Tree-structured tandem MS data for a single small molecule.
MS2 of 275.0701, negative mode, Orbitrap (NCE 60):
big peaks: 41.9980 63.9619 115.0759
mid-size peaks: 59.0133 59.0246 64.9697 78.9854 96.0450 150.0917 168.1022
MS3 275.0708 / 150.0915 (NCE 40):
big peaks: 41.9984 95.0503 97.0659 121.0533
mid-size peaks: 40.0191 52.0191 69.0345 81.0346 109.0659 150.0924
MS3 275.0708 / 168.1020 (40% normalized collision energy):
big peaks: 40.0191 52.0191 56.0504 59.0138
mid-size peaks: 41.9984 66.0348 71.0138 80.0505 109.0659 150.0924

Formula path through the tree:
C10H15N2O5S-, minus CH3NO4S gives C9H12NO-
C10H15N2O5S-, minus CHNO3S gives C9H14NO2-
adduct	[M-H]-
formula	C10H16N2O5S
class	Biotin and derivatives
smiles	O=C(O)CCCCC1C2NC(=O)NC2CS1(=O)=O
name	Biotin sulfone
